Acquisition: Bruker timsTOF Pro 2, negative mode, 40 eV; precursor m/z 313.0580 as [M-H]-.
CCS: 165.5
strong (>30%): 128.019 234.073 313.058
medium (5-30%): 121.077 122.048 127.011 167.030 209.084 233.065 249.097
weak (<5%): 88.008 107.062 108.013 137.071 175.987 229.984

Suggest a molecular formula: C12H12F2N4O2S. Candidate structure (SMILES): Cn1nc(C2CC2)cc1S(=O)(=O)Nc1cc(F)nc(F)c1.
